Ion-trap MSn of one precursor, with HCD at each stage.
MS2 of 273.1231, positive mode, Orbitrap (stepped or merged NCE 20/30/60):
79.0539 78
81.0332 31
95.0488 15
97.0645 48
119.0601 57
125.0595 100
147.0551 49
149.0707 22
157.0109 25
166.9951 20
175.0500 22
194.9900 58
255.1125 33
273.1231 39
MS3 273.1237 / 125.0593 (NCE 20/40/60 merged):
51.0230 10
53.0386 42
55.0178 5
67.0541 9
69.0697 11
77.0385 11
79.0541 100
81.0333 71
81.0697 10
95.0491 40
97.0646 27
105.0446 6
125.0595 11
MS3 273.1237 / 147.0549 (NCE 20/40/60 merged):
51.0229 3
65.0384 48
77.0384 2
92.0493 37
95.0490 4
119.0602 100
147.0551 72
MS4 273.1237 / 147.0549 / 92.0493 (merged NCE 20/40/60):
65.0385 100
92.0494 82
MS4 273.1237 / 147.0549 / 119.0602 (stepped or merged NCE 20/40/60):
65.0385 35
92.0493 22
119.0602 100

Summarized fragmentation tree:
C15H17N2O3+, minus C8H8N2O gives C7H9O2+
C15H17N2O3+, minus C7H10O2 gives C8H7N2O+, minus C2HNO gives C6H6N+
C15H17N2O3+, minus C7H10O2 gives C8H7N2O+, minus CO gives C7H7N2+
Adduct: [M+H]+. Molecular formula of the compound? C15H16N2O3. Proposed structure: O=C1CN(C(=O)C2CC3CCC2O3)c2ccccc2N1.
